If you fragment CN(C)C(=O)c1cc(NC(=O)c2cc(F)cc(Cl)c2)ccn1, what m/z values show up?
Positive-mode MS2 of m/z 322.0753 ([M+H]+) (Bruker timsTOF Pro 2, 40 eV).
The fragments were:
Intense [>30%]: 156.9858 [C7H3ClFO+] | Moderate [5-30%]: 249.0229 [C12H7ClFN2O+] | Faint [<5%]: 94.0295 128.9913 [C6H3ClF+]
